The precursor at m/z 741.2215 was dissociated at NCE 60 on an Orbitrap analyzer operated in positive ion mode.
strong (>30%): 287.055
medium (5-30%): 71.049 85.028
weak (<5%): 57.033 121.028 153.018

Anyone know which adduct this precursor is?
[M+H]+
Monoisotopic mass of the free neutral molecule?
740.2164
Which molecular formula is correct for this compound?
C33H40O19
What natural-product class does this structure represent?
Shikimates and Phenylpropanoids / Flavonoids / Flavonols
Substructures:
phenol, alcohol, glycoside, benzene ring
Which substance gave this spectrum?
Grosvenorine
Deduced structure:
CC1OC(Oc2c(-c3ccc(O)cc3)oc3cc(OC4OC(C)C(O)C(O)C4OC4OC(CO)C(O)C(O)C4O)cc(O)c3c2=O)C(O)C(O)C1O
In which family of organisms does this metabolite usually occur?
Crassulaceae
